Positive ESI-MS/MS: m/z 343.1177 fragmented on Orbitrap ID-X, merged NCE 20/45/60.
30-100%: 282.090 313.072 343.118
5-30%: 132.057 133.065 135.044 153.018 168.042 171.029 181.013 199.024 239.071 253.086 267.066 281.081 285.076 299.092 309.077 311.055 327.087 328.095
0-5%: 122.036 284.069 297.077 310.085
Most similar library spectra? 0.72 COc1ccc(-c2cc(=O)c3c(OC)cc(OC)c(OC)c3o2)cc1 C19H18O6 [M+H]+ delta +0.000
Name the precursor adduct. [M+H]+
State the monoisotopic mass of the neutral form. 342.1103
Candidate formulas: C19H18O6 (+0.2 ppm), C15H15ClN8 (-1.2 ppm), C14H21F3O4S (-2.5 ppm); 42 CHNOPSFCl formulas within 5 ppm
Predicted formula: C19H18O6
Major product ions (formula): 327.087 C18H15O6+, 313.072 C17H13O6+, 309.077 C18H13O5+, 299.092 C17H15O5+, 285.076 C16H13O5+, 282.090 C17H14O4+, 281.081 C17H13O4+, 153.018 C7H5O4+
Chemical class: Phenylpropanoids and polyketides > Flavonoids > O-methylated flavonoids
What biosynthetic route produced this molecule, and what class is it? Shikimates and Phenylpropanoids / Flavonoids
Canonical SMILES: COc1ccc(-c2cc(=O)c3c(OC)c(OC)c(OC)cc3o2)cc1
Proposed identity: Scutellarein tetramethyl ether
In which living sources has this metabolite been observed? Orthosiphon grandiflorus, Orthosiphon aristatus, among others
